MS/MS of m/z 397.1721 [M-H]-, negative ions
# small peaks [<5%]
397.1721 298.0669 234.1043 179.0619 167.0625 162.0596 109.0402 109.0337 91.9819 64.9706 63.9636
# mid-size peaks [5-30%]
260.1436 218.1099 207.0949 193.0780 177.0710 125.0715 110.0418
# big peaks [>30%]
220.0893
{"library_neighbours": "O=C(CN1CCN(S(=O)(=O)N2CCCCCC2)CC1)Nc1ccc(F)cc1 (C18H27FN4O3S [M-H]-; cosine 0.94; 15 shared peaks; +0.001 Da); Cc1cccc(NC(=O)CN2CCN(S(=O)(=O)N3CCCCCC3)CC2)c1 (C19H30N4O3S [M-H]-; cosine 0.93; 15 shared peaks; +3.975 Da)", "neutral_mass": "398.1788", "formula": "C18H27FN4O3S", "fragments": "260.1436 C11H22N3O2S-; 220.0893 C11H11FN3O-; 218.1099 C12H13FN3-; 125.0715 C6H9N2O-; 110.0418 C6H5FN-", "smiles": "O=C(CN1CCN(S(=O)(=O)N2CCCCCC2)CC1)Nc1cccc(F)c1", "instrument": "Bruker timsTOF Pro 2", "collision_energy": "40 eV", "ccs": "186.9"}
